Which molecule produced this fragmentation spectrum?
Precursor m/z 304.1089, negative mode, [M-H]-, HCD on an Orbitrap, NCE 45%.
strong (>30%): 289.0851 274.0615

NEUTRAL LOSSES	CH3 (a methyl radical) to 289.0851
FORMULA	C18H15N3O2
SMILES	c1(-c2ccc(OC)cc2)n[nH]c2c1cnc1ccc(OC)cc12
